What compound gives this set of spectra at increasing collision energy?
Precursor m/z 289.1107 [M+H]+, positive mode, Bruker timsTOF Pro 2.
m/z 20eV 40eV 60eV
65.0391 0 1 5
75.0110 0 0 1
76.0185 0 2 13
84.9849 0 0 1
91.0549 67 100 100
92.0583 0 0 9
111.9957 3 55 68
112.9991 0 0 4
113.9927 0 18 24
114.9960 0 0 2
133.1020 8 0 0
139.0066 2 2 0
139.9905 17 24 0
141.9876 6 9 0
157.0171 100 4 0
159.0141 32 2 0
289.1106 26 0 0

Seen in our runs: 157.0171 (C6H6ClN2O+) tops the low-energy scan, 91.0549 (C7H7+) tops the high-energy scan.
1. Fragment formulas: 157.0171 C6H6ClN2O+, 139.9905 C6H3ClNO+, 111.9957 C5H3ClN+, 91.0549 C7H7+, 76.0185 C5H2N+
2. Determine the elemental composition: C16H17ClN2O
3. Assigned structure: c1cccc(CCC(C)NC(=O)c2cc(Cl)ccn2)c1
